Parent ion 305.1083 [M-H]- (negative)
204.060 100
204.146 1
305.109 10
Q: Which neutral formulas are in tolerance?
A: C14H18N4O2S (+1.7 ppm), C11H16F6N2O (-3.6 ppm), C7H21ClFN6O2P (+6.4 ppm), C7H18F3N6O2P (-8.2 ppm); 42 CHNOPSFCl formulas within 10 ppm
Q: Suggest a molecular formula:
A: C14H18N4O2S
Q: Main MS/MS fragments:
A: 204.060 C10H10N3S-
Q: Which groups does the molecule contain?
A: alcohol, urea, benzene ring
Q: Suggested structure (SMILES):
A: Cc1cc(C)cc(-c2nnc(NC(=O)NC(C)CO)s2)c1
Q: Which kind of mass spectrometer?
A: Bruker timsTOF Pro 2
Q: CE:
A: 20 eV
Q: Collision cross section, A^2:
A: 181.7
